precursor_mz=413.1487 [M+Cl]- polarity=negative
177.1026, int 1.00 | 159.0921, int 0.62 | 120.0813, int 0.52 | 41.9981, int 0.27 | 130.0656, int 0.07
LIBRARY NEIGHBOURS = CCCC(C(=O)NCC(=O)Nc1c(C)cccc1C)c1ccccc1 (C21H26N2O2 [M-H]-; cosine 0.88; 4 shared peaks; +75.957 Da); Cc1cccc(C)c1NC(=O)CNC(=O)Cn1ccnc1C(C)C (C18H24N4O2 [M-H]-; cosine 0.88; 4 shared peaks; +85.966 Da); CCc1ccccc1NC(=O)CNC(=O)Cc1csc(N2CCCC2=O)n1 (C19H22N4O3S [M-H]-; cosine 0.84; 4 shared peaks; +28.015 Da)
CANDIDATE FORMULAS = C15H22F4N6O (+0.5 ppm), C15H30F3O5P (+2.7 ppm), C20H22N6O2 (-3.0 ppm), C17H31O7P (-3.8 ppm), C13H27F4N4O2P (-3.9 ppm); 41 CHNOPSFCl formulas within 5 ppm
FORMULA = C20H22N6O2
FRAGMENTS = 177.1026 C10H13N2O-; 159.0921 C10H11N2-; 130.0656 C9H8N-; 120.0813 C8H10N-; 41.9981 CNO-
SMILES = Cc1cccc(C)c1NC(=O)CNC(=O)NCc1ccnc(-n2ccnc2)c1
INSTRUMENT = Orbitrap ID-X
COLLISION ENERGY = NCE 60%
